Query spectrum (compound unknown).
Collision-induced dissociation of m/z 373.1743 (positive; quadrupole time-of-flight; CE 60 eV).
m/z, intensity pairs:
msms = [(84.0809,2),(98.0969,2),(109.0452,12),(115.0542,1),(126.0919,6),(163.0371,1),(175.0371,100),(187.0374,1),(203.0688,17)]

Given [M+H]+, one obtains M = 373.1743 - 1.0073 = 372.1670 Da.
Considering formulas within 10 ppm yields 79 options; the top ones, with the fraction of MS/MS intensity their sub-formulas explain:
C13H21FN8O4 +0.1 ppm, 100%
C11H23F3N8OS +0.7 ppm, 98%
C18H23F3N2O3 +2.5 ppm, 100%
C14H22F2N8S +3.8 ppm, 100%
C16H20F4N6 -4.1 ppm, 99%
Candidates C18H23F3N2O3 and C13H21FN8O4 share identical fragment coverage; final call C18H23F3N2O3 (+2.5 ppm, RDBE 7).
Can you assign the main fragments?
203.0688 C10H10F3O+, loss of C8H14N2O2
126.0919 C7H12NO+, loss of C11H12F3NO2
Which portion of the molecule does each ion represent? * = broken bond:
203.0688 *C(C)(C)c1ccc(OC(F)(F)F)cc1
126.0919 *C1CCC(=O)NC1(C)C
Spectrum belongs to N-(2,2-dimethyl-6-oxopiperidin-3-yl)-2-methyl-2-[4-(trifluoromethoxy)phenyl]propanamide (C18H23F3N2O3); structure given as c1cc(OC(F)(F)F)ccc1C(C)(C)C(=O)NC1CCC(=O)NC1(C)C.
